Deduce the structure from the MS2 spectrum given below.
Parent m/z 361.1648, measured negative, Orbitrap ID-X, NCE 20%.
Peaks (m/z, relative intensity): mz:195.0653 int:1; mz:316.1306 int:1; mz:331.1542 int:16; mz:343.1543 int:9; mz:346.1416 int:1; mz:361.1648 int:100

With [M-H]- as the ion type, we get M = 361.1648 + 1.0073 = 362.1721.
How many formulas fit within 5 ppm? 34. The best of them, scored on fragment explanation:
C15H27ClN4O4 0.0 ppm, 100%
C14H27N4O5P +0.5 ppm, 100%
C21H27FO2S +1.4 ppm, 100%
C18H28F2O3S -1.8 ppm, 100%
C20H26O6 -2.4 ppm, 100%
Result: C20H26O6 (-2.4 ppm, RDBE 8). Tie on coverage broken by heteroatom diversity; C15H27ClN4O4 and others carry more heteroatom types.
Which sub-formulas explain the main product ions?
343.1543 C20H23O5-, loss of water (H2O)
331.1542 C19H23O5-, loss of formaldehyde (CH2O)
Answer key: Tetrahydrodehydrodiconiferyl alcohol (C20H26O6); SMILES COc1cc(CC(CO)c2cc(CCCO)cc(OC)c2O)ccc1O
